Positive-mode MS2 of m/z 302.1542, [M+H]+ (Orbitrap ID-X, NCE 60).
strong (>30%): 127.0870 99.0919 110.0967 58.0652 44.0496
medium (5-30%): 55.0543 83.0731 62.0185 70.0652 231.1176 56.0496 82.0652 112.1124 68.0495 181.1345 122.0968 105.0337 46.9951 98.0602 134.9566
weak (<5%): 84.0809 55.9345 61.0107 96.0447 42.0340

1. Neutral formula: C13H23N3O3S
2. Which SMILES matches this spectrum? CN1CCC(N2CCC(NS(=O)(=O)C3CC3)CC2)C1=O
